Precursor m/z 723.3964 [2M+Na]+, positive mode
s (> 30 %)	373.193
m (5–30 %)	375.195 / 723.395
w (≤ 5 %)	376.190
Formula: C19H30N2O2S
Instrument: Bruker timsTOF Pro 2
Collision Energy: 20 eV
Ccs: 265.1
